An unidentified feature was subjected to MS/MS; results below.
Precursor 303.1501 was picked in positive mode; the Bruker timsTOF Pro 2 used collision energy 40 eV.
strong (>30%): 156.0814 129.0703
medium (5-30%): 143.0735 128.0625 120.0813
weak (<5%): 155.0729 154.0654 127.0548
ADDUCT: [M+H]+
NEUTRAL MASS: 302.1419
PRECURSOR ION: C20H19N2O+
FORMULA: C20H18N2O
RDBE: 13
NAME: 1-(2,3-dihydro-1H-indol-1-yl)-2-[(naphthalen-1-yl)amino]ethan-1-one
SMILES: O=C(CNc1cccc2ccccc12)N1CCc2ccccc21
